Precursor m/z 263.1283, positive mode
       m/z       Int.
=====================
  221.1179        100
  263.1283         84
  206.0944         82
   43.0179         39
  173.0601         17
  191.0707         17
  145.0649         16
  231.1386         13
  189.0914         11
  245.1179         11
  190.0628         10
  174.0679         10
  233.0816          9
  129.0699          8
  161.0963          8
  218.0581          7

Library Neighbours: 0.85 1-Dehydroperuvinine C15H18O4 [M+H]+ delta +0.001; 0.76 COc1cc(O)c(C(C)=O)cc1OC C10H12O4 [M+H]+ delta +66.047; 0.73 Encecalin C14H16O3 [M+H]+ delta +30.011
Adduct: [M+H]+
Neutral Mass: 262.1205
Candidate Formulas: C8H18N6O2S (-0.7 ppm), C15H18O4 (+2.0 ppm), C12H19FO5 (-2.4 ppm), C8H15F5N4 (-2.5 ppm), C13H20F2OS (+2.8 ppm); 6 CHNOPSFCl formulas within 5 ppm
Formula: C15H18O4
Smiles: COc1cc(C(C)=O)c(OC)c2c1OC(C)(C)C=C2
Instrument: Orbitrap ID-X
Collision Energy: NCE 20/30/60 merged
